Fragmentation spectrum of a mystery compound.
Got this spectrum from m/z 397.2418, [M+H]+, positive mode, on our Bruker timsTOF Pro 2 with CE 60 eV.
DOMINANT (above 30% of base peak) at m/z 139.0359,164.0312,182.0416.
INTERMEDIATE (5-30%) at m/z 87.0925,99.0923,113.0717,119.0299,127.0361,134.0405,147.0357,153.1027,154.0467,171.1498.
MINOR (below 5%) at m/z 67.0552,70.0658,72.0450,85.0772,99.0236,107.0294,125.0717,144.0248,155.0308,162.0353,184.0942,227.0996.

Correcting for [M+H]+, the parent compound comes out at 397.2418 - 1.0073 = 396.2345 Da.
Of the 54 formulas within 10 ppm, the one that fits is C20H30F2N4O2 (+2.1 ppm, RDBE 7).
Here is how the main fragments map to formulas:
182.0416 C9H6F2NO+, loss of C11H25N3O
171.1498 C9H19N2O+, loss of C11H12F2N2O
164.0312 C9H4F2N+, loss of C11H27N3O2
139.0359 C8H5F2+, loss of C12H26N4O2
127.0361 C7H5F2+, loss of C13H26N4O2
99.0923 C5H11N2+, loss of C15H20F2N2O2
87.0925 C4H11N2+, loss of C16H20F2N2O2
It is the C20H30F2N4O2 compound drawn as CN(C)C(CNC(=O)N1CCN(C2CCOCC2)CC1)c1c(F)cccc1F.
